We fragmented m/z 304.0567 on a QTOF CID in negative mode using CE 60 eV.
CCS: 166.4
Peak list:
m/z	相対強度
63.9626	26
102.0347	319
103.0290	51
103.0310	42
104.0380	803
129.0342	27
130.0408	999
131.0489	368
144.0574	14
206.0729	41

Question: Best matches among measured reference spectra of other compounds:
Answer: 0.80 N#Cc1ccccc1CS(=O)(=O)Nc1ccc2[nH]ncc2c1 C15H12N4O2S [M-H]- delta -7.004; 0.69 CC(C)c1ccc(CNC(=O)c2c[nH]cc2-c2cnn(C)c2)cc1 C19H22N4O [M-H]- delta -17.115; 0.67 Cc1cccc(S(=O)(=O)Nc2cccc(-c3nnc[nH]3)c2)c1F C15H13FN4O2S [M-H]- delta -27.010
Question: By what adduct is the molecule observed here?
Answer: [M-H]-
Question: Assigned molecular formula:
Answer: C14H12FN3O2S
Question: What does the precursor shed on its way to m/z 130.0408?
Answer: C7H7FO2S
Question: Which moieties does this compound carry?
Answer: aniline nitrogen, sulfonamide, benzene ring, pyrazole, aryl fluoride
Question: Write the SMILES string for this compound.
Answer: O=S(=O)(Cc1ccccc1F)Nc1ccc2[nH]ncc2c1
Question: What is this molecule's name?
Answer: 1-(2-fluorophenyl)-N-(1H-indazol-5-yl)methanesulfonamide
